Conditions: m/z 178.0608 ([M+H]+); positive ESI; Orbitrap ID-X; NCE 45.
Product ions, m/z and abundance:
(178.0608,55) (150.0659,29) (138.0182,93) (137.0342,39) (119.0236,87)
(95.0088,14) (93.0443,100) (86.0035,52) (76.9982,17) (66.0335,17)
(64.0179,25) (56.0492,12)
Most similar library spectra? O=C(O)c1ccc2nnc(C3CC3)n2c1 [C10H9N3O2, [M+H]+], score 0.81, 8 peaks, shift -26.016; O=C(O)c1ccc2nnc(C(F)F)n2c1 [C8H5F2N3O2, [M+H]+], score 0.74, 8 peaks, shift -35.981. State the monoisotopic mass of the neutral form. 177.0538. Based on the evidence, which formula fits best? C8H7N3O2. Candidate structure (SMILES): Cc1nnc2ccc(C(=O)O)cn12. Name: 3-methyl-[1,2,4]triazolo[4,3-a]pyridine-6-carboxylic acid.
